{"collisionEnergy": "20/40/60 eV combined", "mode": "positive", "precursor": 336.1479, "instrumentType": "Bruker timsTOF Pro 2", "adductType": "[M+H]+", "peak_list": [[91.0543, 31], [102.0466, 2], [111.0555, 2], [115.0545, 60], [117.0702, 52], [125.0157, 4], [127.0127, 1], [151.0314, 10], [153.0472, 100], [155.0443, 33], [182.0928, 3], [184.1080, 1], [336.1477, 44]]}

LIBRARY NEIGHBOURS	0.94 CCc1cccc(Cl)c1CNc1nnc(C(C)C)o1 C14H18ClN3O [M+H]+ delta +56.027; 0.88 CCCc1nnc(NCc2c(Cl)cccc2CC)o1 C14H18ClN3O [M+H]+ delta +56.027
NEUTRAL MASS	335.1401
FORMULA	C17H22ClN3O2
FRAGMENTS	153.0472 C9H10Cl+; 151.0314 C9H8Cl+; 117.0702 C9H9+; 115.0545 C9H7+; 91.0543 C7H7+
DIAGNOSTIC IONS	125.0157 = chlorobenzyl, 91.0543 = benzyl/tropylium
NAME	(2R,6R)-4-[(2-chloro-6-ethylphenyl)methyl]-2-methyl-6-(5-methyl-1,3,4-oxadiazol-2-yl)morpholine
SMILES	CCc1cccc(Cl)c1CN1CC(C)OC(c2nnc(C)o2)C1
